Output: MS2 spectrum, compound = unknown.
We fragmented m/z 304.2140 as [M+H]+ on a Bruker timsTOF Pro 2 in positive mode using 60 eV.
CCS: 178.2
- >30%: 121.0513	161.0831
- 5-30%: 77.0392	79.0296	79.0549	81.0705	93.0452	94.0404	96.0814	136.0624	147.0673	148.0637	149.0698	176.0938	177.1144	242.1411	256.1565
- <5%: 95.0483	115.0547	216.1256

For [M+H]+ the neutral molecule weighs 304.2140 - 1.0073 = 303.2067.
Formula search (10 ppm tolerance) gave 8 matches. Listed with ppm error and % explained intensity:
C16H25N5O +2.7 ppm, 89%
C14H30N3O2P -2.8 ppm, 85%
C15H30ClN3O -3.4 ppm, 69%
C15H29NO5 +7.1 ppm, 68%
Most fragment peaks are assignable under C16H25N5O, so it is kept (+2.7 ppm, RDBE 7).
What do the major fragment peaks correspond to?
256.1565 C14H18N5+, loss of C2H8O
242.1411 C13H16N5+, loss of C3H10O
177.1144 C9H13N4+, loss of C7H13NO
161.0831 C8H9N4+, loss of C8H17NO
148.0637 C6H6N5+, loss of C10H20O
136.0624 C5H6N5+, loss of C11H20O
121.0513 C5H5N4+, loss of C11H21NO
79.0549 C6H7+, loss of C10H19N5O
77.0392 C6H5+, loss of C10H21N5O
Answer: 3-tert-butyl-N-[(1-methoxycyclopentyl)methyl]-[1,2,4]triazolo[4,3-b]pyridazin-6-amine; C16H25N5O; COC1(CNc2ccc3nnc(C(C)(C)C)n3n2)CCCC1
